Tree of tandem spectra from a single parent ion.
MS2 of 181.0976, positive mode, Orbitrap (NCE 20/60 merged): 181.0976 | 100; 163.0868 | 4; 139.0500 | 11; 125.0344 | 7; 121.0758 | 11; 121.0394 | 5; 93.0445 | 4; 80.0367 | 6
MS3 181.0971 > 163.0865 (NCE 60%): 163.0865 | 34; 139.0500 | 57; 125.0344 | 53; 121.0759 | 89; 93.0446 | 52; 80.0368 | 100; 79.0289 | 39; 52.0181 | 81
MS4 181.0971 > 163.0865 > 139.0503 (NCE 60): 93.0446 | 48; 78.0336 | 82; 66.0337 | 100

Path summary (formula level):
C9H13N2O2+ -(H2O)-> C9H11N2O+
{"adduct": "[M+H]+", "formula": "C9H12N2O2", "smiles": "CC1CCCc2nc(C(=O)O)cn21"}
